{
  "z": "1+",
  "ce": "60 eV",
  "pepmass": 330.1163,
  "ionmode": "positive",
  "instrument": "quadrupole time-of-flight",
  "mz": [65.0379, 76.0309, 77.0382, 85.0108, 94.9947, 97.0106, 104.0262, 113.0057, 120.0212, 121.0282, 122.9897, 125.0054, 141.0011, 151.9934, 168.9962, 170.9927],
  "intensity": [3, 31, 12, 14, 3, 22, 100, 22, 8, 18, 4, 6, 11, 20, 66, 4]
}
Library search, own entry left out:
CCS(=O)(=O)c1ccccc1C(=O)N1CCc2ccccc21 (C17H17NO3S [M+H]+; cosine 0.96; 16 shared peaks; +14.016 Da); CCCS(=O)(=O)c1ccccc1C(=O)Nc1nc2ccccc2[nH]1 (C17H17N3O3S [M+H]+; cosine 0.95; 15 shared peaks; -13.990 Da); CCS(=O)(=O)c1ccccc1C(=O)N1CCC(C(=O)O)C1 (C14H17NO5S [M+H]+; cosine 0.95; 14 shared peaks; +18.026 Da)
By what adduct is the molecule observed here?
[M+H]+
Calc. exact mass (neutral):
329.1086
Top-ranked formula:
C18H19NO3S
Report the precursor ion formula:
C18H20NO3S+
Write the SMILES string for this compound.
CCS(=O)(=O)c1ccccc1C(=O)Nc1ccc2c(c1)CCC2
